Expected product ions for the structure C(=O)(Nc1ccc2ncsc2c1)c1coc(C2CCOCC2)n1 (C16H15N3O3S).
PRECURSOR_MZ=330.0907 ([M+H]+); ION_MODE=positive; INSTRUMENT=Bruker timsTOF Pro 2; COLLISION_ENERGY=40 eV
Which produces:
[
[79.0550,5]
[94.0658,15]
[96.0814,11]
[106.0657,13]
[122.0604,15]
[124.0762,16]
[134.0606,12]
[136.0762,5]
[150.0555,29]
[152.0712,26]
[154.0868,4]
[162.0554,11]
[177.0122,100]
[180.0660,68]
[198.0768,4]
[312.0811,5]
]
Collision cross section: 188.1
